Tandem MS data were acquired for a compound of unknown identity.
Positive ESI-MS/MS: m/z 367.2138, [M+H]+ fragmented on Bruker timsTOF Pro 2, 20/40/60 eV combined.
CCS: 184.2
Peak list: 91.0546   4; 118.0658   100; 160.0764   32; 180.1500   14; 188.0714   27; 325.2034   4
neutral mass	366.2056
precursor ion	C21H27N4O2+
fragments	188.0714 C11H10NO2+, 180.1500 C10H18N3+, 160.0764 C10H10NO+, 118.0658 C8H8N+, 91.0546 C7H7+
diagnostic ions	91.0546 = benzyl/tropylium
formula	C21H26N4O2
rdbe	11
groups	amide; benzene ring; piperidine; pyrazole
smiles	CCn1cc(C2CCN(C(=O)C3Cc4ccccc4N3C(C)=O)CC2)cn1
